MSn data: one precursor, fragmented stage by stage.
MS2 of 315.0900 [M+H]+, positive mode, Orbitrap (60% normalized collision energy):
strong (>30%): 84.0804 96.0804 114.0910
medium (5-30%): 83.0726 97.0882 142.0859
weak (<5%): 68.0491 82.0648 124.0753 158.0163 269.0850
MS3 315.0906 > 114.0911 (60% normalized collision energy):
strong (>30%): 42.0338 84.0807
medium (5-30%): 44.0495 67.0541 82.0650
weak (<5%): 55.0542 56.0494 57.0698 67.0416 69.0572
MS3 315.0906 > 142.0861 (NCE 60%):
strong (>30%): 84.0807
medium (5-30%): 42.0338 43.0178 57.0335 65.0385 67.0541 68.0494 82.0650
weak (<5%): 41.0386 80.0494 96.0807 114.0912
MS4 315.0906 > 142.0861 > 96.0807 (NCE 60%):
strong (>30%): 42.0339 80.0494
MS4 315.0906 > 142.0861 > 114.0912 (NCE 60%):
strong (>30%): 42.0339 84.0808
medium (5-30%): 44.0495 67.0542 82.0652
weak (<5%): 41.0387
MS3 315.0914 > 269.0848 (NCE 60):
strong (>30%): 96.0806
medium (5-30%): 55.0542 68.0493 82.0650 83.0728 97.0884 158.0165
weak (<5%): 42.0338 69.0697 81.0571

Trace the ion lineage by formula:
C14H17ClFN2O3+ -(C8H5ClFNO2)-> C6H12NO+
C14H17ClFN2O3+ -(C7H5ClFNO)-> C7H12NO2+ -(CH2O2)-> C6H10N+
C14H17ClFN2O3+ -(C7H5ClFNO)-> C7H12NO2+ -(CO)-> C6H12NO+
C14H17ClFN2O3+ -(CH2O2)-> C13H15ClFN2O+
{"formula": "C14H16ClFN2O3", "smiles": "Fc1ccc(NC(=O)CN2CCCC2(C)C(=O)O)c(Cl)c1"}
